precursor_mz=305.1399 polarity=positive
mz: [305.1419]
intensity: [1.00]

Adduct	[M+H-H2O]+
Formula	C18H18N4O2
Instrument	Orbitrap ID-X
Collision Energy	NCE 20
